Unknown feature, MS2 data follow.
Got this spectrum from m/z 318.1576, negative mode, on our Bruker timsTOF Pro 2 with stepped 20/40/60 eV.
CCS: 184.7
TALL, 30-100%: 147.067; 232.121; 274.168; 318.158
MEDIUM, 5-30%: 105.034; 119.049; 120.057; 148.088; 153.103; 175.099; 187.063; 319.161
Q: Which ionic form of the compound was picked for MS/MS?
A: [M-H]-
Q: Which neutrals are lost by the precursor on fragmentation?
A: CO2 (carbon dioxide) to 274.168
Q: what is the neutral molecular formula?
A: C15H21N5O3
Q: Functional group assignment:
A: carboxylic acid, amide, pyrazole
Q: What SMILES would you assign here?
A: CCCN(CC(=O)O)C(=O)c1cn(C)nc1-c1cnn(CC)c1
